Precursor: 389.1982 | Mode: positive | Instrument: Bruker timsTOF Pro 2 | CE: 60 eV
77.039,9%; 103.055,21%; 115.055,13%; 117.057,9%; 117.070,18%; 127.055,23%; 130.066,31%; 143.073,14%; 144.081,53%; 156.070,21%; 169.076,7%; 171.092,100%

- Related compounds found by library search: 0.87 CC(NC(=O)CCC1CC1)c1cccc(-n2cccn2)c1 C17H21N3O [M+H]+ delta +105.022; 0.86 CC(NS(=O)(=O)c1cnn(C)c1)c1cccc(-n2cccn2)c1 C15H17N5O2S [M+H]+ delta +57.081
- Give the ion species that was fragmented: [M+H]+
- Give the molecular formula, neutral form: C23H24N4O2
- Which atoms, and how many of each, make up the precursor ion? C23H25N4O2+
- Canonical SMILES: CC(NC(=O)N1CC=C(c2ccc(O)cc2)CC1)c1ccc(-n2cccn2)cc1
